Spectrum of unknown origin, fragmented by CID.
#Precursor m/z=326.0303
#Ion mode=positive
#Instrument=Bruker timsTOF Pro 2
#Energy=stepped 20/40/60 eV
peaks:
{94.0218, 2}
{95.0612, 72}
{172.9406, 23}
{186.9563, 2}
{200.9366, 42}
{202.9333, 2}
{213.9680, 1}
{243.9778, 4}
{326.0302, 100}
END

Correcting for [M+H]+, the parent compound comes out at 326.0303 - 1.0073 = 325.0230 Da.
The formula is C13H13BrFN3O (+1.3 ppm, RDBE 8).
The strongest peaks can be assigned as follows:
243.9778 C9H8BrFNO+, loss of C4H6N2
172.9406 C6H3BrF+, loss of C7H11N3O
Observed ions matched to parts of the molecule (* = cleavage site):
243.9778 *CN(C)C(=O)c1cc(F)cc(Br)c1
172.9406 *c1cc(F)cc(Br)c1
Note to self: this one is CN(Cc1cnn(C)c1)C(=O)c1cc(F)cc(Br)c1, C13H13BrFN3O.
